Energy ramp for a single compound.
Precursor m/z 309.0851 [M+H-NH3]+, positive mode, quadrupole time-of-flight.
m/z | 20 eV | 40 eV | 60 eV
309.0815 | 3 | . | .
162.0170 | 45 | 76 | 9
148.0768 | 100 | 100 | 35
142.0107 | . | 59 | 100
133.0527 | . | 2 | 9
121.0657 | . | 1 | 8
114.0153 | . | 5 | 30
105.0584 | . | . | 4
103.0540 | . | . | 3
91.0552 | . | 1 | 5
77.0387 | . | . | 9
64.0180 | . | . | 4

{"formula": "C15H14F3N3O2", "smiles": "NCc1ccc2c(c1)OCCN2C(=O)c1c[nH]c(C(F)(F)F)c1"}
